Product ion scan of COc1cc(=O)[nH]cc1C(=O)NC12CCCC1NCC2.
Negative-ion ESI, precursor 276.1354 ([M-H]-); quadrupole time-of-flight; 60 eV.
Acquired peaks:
large (> 30 %):
65.9983; 68.0144; 68.9976; 110.0237 [C5H4NO2-]
medium (5–30 %):
82.0292 [C4H4NO-]; 135.0565 [C7H7N2O-]; 156.0592; 276.1387
small (≤ 5 %):
122.0233 [C6H4NO2-]
